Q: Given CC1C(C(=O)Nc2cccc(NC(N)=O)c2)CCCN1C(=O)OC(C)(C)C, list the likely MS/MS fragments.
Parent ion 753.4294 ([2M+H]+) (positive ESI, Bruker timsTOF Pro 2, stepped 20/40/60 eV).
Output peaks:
| m/z | rel. int. | ion |
|---|---|---|
| 98.098 | 2 | C6H12N+ |
| 126.092 | 22 | C7H12NO+ |
| 234.124 | 7 | C12H16N3O2+ |
| 277.166 | 100 | C14H21N4O2+ |
CCS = 279.1
